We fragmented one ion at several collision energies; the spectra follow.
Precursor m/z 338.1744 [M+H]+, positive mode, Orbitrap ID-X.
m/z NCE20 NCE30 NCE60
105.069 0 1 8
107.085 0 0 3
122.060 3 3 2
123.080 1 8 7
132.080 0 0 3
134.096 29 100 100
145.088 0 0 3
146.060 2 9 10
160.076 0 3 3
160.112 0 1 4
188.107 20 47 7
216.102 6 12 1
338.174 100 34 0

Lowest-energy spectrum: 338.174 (C21H24NO3+) on top. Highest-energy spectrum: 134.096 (C9H12N+) on top.
Question: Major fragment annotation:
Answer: 216.102 C13H14NO2+, 188.107 C12H14NO+, 134.096 C9H12N+
Question: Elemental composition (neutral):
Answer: C21H23NO3
Question: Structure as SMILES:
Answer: C(=O)(Oc1cc(C)ccc1C)C1CC(=O)N(c2ccc(C)cc2C)C1
